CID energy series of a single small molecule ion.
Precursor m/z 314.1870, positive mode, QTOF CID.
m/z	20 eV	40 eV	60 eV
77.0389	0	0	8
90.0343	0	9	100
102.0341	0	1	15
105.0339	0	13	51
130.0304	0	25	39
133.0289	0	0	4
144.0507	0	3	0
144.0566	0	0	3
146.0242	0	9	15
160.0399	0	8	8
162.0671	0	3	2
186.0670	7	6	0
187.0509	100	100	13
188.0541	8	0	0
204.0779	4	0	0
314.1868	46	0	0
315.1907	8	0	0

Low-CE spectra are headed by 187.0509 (C10H7N2O2+); high-CE spectra are headed by 90.0343 (C6H4N+).
{"adduct": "[M+H]+", "formula": "C18H23N3O2", "smiles": "Cc1nnc(-c2ccccc2C(=O)NC2CCC(C)(C)CC2)o1"}
